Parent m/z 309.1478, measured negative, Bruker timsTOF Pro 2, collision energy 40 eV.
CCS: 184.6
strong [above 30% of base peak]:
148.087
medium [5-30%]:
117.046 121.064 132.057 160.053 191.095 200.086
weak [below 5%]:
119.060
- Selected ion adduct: [M-H]-
- Mass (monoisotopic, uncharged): 310.1542
- Deduce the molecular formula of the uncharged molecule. C16H18N6O
- Connectivity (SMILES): Cc1nc(C2CCCCN2C(=O)c2ccc(C#N)c(C)n2)n[nH]1
- Which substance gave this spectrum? 2-methyl-6-[2-(5-methyl-1H-1,2,4-triazol-3-yl)piperidine-1-carbonyl]pyridine-3-carbonitrile
